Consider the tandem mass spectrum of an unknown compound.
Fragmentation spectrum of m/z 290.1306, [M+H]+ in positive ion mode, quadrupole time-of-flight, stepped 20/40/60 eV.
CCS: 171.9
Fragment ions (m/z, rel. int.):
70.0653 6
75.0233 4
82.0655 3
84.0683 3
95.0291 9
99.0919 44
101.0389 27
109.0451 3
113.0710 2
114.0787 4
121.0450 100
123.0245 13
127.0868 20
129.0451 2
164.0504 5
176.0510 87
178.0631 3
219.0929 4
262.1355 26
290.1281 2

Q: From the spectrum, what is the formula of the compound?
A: C15H16FN3O2
Q: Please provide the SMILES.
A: CC1C(=O)NCCN1Cc1ncc(-c2cccc(F)c2)o1
